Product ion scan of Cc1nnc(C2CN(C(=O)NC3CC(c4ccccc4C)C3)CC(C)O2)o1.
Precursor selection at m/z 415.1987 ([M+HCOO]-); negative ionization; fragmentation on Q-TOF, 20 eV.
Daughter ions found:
mz_array: [98.0615, 125.0346, 182.0931, 285.1606, 325.1973, 369.1928, 377.1821]
intensity_array: [2, 4, 100, 11, 2, 40, 3]
Collision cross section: 222.7
